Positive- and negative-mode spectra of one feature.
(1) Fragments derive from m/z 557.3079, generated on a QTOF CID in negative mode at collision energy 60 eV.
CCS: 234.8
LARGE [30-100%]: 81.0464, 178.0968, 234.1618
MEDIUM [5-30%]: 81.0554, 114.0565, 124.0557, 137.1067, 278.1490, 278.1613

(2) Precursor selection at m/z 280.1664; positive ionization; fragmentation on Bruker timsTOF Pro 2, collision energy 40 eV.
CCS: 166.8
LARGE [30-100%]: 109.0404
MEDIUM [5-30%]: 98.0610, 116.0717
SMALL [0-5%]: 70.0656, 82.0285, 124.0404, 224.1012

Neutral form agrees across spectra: 279.1576 from 557.3079 as [2M-H]-, 279.1591 from 280.1664 as [M+H]+.
Chemical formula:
C14H21N3O3
Product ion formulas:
from the [M+H]+ precursor, 116.0717 C5H10NO2+, 109.0404 C5H5N2O+, 98.0610 C5H8NO+
What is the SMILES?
Cc1c(C(=O)N2CCC(C(=O)O)C2)cnn1C(C)(C)C
